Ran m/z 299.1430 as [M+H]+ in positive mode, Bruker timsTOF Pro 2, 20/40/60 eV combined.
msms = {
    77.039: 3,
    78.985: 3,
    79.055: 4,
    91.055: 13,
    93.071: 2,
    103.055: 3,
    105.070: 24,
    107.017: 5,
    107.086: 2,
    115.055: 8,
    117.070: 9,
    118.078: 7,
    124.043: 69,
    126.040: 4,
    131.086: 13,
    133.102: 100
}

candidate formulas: C14H20ClFN4 (-1.1 ppm), C12H16F2N6O (+1.2 ppm), C14H22N2O3S (+2.0 ppm), C8H23N6O2PS (+5.5 ppm), C14H25ClF2S (+7.9 ppm); 30 CHNOPSFCl formulas within 10 ppm
formula: C14H22N2O3S
diagnostic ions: 91.055 = benzyl/tropylium; 77.039 = phenyl
smiles: Cc1cccc(C(C)NC(=O)NCCS(C)(=O)=O)c1C
